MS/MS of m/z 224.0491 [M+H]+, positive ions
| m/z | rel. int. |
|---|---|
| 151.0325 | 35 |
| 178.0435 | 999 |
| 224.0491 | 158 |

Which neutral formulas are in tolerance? C7H3F2N7 (+0.1 ppm), C9H6F5N (-1.0 ppm), C9H9N3O2S (+1.2 ppm), C8H11ClFNO3 (+3.0 ppm), C6H10FN3O3S (-3.9 ppm); 6 CHNOPSFCl formulas within 5 ppm
Neutral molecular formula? C9H9N3O2S
Can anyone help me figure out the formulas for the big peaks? 178.0435 C8H8N3S+
Can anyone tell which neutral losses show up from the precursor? CH2O2 (formic acid (or H2O + CO)) to 178.0435
SMILES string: CC(Nc1ncnc2sccc12)C(=O)O
Instrument: Orbitrap ID-X
Energy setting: NCE 30
